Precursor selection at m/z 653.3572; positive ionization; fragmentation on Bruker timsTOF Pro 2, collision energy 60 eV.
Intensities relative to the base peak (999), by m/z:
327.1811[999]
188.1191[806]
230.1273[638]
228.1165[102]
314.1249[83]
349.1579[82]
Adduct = [2M+H]+
Neutral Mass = 326.1743
Formula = C18H22N4O2
Precursor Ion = C36H45N8O4+
Smiles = Cc1cc(C)n(-c2cccc(NC(=O)CC3CCCC(=O)N3)c2)n1
Name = N-[3-(3,5-dimethyl-1H-pyrazol-1-yl)phenyl]-2-(6-oxopiperidin-2-yl)acetamide
